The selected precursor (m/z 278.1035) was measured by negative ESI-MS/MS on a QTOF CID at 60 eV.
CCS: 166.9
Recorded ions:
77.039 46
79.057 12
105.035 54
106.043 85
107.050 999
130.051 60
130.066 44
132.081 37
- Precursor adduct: [M-H]-
- Calc. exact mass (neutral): 279.1107
- Write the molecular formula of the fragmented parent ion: C14H16NO5-
- Which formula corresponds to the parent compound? C14H17NO5
- Degrees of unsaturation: 7
- What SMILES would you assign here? C(=O)(O)C1CN(C(=O)COc2ccc(C)cc2)CCO1
